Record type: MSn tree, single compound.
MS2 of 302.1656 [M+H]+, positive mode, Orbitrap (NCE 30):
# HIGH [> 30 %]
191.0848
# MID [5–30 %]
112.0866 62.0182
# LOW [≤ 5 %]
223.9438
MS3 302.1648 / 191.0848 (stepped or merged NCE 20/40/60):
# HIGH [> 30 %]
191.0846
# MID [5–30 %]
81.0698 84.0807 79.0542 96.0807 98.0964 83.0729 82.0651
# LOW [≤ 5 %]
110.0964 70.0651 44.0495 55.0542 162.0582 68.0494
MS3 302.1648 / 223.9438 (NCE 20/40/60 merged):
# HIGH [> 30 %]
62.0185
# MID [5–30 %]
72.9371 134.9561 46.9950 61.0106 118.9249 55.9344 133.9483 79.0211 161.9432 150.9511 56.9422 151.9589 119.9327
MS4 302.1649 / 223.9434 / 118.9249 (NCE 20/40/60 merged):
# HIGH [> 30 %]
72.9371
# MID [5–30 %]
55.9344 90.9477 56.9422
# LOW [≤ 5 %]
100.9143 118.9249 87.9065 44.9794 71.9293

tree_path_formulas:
C12H24N5O2S+, minus C5H9N3 gives C7H15N2O2S+
1. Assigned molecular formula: C12H23N5O2S
2. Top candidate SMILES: CCn1c(C)nnc1CN1CCCCC1CS(N)(=O)=O
